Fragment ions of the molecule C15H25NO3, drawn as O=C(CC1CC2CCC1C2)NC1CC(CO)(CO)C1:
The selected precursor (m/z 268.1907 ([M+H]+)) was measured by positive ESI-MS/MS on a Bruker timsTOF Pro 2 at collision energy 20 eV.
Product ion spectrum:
mz,intensity,formula
268.191,100,C15H26NO3+
250.180,25,C15H24NO2+
232.170,5,C15H22NO+
154.123,78,C9H16NO+
137.097,11,C9H13O+
132.102,82,C6H14NO2+
114.092,15,C6H12NO+
109.101,18,C8H13+
97.065,16,C6H9O+
96.082,17,C6H10N+
95.086,10,C7H11+
79.055,11,C6H7+
CCS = 168.9
